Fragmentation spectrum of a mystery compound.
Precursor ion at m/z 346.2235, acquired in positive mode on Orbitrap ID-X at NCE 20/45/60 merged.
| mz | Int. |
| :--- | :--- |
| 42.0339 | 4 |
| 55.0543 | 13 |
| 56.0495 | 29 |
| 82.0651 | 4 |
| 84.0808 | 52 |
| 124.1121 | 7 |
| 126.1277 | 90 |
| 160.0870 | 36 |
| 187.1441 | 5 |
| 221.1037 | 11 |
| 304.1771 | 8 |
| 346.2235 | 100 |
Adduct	[M+H]+
Formula	C18H27N5O2
Groups	tertiary amine; aniline nitrogen; carbamate; piperidine; pyrrolidine; pyrimidine
Smiles	Cc1cc(N2CC3OC(=O)N(C4CCN(C(C)C)CC4)C3C2)ncn1
